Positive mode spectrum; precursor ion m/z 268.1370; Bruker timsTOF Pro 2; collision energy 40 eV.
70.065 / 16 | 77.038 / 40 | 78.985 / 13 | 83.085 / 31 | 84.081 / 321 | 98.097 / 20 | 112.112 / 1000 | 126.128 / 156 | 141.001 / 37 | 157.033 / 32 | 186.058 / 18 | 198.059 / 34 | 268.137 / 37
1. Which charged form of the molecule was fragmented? [M+H]+
2. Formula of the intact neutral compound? C14H21NO2S
3. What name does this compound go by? 1-[2-(benzenesulfonyl)ethyl]-2-methylpiperidine
4. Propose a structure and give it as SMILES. CC1CCCCN1CCS(=O)(=O)c1ccccc1
